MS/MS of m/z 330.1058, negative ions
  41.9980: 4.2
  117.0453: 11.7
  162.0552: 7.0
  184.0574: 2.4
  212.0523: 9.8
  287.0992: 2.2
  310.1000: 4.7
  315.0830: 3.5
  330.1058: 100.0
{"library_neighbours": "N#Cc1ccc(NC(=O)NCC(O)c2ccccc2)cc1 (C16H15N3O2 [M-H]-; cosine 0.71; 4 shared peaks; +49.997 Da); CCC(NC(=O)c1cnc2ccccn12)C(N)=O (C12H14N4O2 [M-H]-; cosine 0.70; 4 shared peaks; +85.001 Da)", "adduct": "[M-H]-", "neutral_mass": "331.1132", "formula": "C17H15F2N3O2", "fragments": "212.0523 C10H8F2NO2-, 162.0552 C9H8NO2-, 117.0453 C7H5N2-", "groups": "amide, benzene ring, pyridine, imidazole", "smiles": "CC(NC(=O)c1ccc2cncn2c1)c1cccc(OC(F)F)c1", "instrument": "Orbitrap ID-X", "collision_energy": "NCE 20%"}
